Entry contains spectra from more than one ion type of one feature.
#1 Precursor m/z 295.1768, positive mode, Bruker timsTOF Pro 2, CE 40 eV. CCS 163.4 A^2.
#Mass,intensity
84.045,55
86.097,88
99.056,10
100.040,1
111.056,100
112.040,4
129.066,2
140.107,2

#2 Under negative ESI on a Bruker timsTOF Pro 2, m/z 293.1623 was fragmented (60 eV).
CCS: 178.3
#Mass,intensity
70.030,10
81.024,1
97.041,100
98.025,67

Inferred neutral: 294.1695 from 295.1768 as [M+H]+, 294.1696 from 293.1623 as [M-H]-
1. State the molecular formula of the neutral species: C14H22N4O3
2. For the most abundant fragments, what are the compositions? from the [M+H]+ precursor, 112.040 C5H6NO2+; 111.056 C5H7N2O+; 99.056 C4H7N2O+; 86.097 C5H12N+; 84.045 C4H6NO+
3. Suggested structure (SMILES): C(CNC(=O)C1CC(=O)N(CC(C)C)C1)c1nc(C)no1
